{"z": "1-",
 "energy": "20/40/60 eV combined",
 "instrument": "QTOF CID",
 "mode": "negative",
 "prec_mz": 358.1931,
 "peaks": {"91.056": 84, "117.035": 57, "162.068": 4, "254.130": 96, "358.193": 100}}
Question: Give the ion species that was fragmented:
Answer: [M-H]-
Question: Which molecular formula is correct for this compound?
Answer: C23H25N3O
Question: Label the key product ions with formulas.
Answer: 254.130 C15H16N3O-; 162.068 C8H8N3O-; 117.035 C8H5O-; 91.056 C7H7-
Question: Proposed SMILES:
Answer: C1CC1Cn1cc(NC(=O)C(CCc2ccccc2)c2ccccc2)cn1
